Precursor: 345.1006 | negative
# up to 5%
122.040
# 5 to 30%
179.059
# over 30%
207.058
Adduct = [M-H]-
Candidate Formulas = C16H15FN4O4 (+0.4 ppm), C14H23ClF3O2P (+0.7 ppm), C10H20ClFN4O6 (+6.7 ppm); 88 CHNOPSFCl formulas within 10 ppm
Formula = C16H15FN4O4
Rdbe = 11
Smiles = N#Cc1cn(CCO)c(=O)n(CC(=O)NCc2ccc(F)cc2)c1=O
Name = 2-[5-cyano-3-(2-hydroxyethyl)-2,6-dioxo-1,2,3,6-tetrahydropyrimidin-1-yl]-N-[(4-fluorophenyl)methyl]acetamide
Instrument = Bruker timsTOF Pro 2
Collision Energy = 40 eV
Ccs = 192.5
